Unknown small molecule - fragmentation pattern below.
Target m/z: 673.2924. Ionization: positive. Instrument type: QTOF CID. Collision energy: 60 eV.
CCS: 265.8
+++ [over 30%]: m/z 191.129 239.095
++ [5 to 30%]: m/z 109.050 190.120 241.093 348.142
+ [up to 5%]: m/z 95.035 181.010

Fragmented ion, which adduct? [2M+Na]+
Calculate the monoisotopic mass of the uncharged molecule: 325.1512
Best-matching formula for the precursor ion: C34H48F2N2NaO4S2+
Identify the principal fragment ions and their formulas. 190.120 C10H17NNaO+
Write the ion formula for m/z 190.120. C10H17NNaO+
Identify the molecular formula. C17H24FNO2S
Sum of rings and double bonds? 6
Substructures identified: amide, benzene ring, aryl fluoride
Write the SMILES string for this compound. CC(C(=O)NCC1CCCCC1)S(=O)Cc1ccccc1F
